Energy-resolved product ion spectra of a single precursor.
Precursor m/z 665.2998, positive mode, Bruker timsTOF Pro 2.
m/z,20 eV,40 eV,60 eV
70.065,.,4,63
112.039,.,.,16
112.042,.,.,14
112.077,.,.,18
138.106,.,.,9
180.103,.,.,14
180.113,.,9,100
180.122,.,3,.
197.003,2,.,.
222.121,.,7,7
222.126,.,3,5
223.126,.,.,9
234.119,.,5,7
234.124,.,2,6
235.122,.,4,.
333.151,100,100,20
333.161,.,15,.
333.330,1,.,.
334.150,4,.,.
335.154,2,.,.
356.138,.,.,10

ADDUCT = [2M+H]+
FRAGMENTS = 180.113 C9H14N3O+, 112.077 C6H10NO+, 70.065 C4H8N+
FORMULA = C14H19F3N4O2
SMILES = O=C(CCNCC(F)(F)F)N1CCCC1c1noc(C2CC2)n1
